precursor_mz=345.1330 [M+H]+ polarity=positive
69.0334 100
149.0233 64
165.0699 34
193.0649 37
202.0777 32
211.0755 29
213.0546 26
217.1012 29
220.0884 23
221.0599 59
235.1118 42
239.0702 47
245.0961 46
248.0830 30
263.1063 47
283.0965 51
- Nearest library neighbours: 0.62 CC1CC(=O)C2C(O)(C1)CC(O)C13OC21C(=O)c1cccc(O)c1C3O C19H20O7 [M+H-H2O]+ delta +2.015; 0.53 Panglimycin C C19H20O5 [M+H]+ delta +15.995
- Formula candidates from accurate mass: C19H20O6 (-0.8 ppm), C12H17FN6O5 (+3.7 ppm), C10H19F3N6O2S (+4.3 ppm); 39 CHNOPSFCl formulas within 5 ppm
- Suggest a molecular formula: C19H20O6
- Deduce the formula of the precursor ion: C19H21O6+
- Major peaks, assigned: 221.0599 C15H9O2+, 149.0233 C8H5O3+, 69.0334 C4H5O+
- What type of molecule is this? Tetralins
- Top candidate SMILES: CC1CC(=O)C2=C(C1)CC(O)C1(O)C2C(=O)c2cccc(O)c2C1O
- Identify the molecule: Elmycin A
- Which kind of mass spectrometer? Orbitrap ID-X
- Which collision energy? NCE 60%
